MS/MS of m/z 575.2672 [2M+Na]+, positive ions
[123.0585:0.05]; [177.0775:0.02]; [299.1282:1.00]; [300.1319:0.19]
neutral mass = 276.1386
formula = C14H17FN4O
fragments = 299.1282 C14H17FN4NaO+
smiles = CCCc1nc(C(N)=O)nn1Cc1ccc(F)cc1C
instrument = Bruker timsTOF Pro 2
collision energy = 60 eV
ccs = 232.7
